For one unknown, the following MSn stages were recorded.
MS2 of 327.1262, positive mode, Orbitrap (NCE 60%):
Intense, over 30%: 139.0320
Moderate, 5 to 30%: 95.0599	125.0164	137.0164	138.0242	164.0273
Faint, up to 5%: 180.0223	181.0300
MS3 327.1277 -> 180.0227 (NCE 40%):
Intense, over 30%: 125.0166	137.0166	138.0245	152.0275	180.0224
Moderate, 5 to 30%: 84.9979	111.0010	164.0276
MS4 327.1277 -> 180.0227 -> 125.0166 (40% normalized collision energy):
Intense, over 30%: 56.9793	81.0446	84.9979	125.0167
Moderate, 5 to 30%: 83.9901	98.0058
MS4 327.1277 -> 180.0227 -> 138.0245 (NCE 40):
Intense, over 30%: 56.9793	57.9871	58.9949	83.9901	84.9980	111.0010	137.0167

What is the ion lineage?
C17H19N4OS+ -(C10H13N)-> C7H6N3OS+ -(C2HNO)-> C5H5N2S+
C17H19N4OS+ -(C10H13N)-> C7H6N3OS+ -(CNO)-> C6H6N2S+
1. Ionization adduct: [M+H]+
2. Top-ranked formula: C17H18N4OS
3. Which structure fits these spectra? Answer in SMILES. Cc1nc2sccn2c1C(=O)NN=Cc1ccc(C(C)C)cc1
